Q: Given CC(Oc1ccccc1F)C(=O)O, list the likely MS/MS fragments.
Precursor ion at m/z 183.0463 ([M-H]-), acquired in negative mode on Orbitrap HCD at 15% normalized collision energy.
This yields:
m/z (Th),abundance,Ion
71.013,0.13,C3H3O2-
111.025,1.00,C6H4FO-
135.045,0.08,C8H7O2-
139.056,0.02,C8H8FO-
163.039,0.02,C9H7O3-
183.045,0.04,C9H8FO3-
